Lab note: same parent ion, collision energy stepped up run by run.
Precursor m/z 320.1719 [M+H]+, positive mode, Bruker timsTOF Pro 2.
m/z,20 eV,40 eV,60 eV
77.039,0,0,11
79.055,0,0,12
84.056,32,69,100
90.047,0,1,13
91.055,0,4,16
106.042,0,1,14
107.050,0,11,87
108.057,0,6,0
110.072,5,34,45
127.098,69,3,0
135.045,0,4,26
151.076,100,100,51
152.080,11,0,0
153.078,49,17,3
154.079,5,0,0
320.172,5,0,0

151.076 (C9H11O2+) rules the low-energy spectrum, and 84.056 (C3H6N3+) rules the high-energy one.
- Label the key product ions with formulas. 153.078 C6H9N4O+, 151.076 C9H11O2+, 135.045 C8H7O2+, 127.098 C5H11N4+, 110.072 C5H8N3+, 107.050 C7H7O+, 106.042 C5H4N3+, 91.055 C7H7+
- Determine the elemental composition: C15H21N5O3
- Can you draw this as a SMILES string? COc1ccc(CNC(=O)NC(C)c2nncn2C)cc1OC
